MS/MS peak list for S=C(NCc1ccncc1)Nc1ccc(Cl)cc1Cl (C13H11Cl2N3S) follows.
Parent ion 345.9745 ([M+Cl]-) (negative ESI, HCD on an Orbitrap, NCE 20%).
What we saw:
m/z & I(rel) & ion \\
309.998 & 100 & C13H10Cl2N3S- \\
149.017 & 88 & C7H5N2S- \\
159.972 & 24 & C6H4Cl2N- \\
276.010 & 11 &  \\
274.021 & 7 & C13H9ClN3S- \\
